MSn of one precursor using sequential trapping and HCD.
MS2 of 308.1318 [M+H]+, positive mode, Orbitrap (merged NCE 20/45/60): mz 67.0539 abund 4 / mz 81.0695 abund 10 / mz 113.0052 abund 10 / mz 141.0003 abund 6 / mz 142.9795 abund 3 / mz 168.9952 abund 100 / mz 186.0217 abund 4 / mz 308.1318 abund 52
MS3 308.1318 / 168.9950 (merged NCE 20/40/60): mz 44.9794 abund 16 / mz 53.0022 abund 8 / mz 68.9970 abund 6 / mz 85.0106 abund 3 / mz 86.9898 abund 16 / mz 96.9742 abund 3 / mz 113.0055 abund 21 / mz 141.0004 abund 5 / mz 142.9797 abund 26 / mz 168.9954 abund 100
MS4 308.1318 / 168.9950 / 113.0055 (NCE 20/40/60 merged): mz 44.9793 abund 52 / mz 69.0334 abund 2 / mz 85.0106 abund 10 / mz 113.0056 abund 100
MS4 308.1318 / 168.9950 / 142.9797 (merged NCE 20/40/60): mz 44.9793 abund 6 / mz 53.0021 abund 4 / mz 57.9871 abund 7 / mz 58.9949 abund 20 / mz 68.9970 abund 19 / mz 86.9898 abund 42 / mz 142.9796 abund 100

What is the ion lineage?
C16H22NO3S+, minus C9H17N gives C7H5O3S+, minus C2O2 gives C5H5OS+
C16H22NO3S+, minus C9H17N gives C7H5O3S+, minus C2H2 gives C5H3O3S+
formula	C16H21NO3S
smiles	O1CCOc2c1csc2C(=O)N1C(C)CC2CCCCC21
